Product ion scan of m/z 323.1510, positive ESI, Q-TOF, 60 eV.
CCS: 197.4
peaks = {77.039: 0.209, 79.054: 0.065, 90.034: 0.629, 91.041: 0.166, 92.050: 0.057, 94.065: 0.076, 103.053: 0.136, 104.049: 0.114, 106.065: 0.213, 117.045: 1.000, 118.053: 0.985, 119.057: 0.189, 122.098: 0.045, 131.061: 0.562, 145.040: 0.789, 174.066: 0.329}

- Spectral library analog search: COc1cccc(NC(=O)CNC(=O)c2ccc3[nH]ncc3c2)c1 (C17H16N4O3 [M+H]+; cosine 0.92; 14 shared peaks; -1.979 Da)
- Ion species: [M+H]+
- What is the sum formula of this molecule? C18H18N4O2
- Which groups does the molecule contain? amide, benzene ring, pyrazole
- Any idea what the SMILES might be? CCc1ccccc1NC(=O)CNC(=O)c1ccc2[nH]ncc2c1
